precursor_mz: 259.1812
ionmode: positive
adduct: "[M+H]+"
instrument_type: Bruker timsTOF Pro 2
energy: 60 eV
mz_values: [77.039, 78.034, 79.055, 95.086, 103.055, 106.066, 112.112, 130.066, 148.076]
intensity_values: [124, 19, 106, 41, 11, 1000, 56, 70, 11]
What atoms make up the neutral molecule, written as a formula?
C16H22N2O
Which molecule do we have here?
N-[2-({8-azabicyclo[3.2.1]octan-8-yl}methyl)phenyl]acetamide
Molecular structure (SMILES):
CC(=O)Nc1ccccc1CN1C2CCCC1CC2
